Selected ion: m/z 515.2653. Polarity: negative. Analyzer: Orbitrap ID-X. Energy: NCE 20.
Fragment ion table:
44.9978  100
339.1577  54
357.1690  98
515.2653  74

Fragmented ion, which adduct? [M+HCOO]-
Neutral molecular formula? C28H38O6
What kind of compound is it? Hydroxysteroids
Structure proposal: CC12C=CC(=O)C=C1CCC1C2C(O)CC2(C)C1CC1OC(C3CCCCC3)OC12C(=O)CO
Name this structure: Desisobutyrylciclesonide
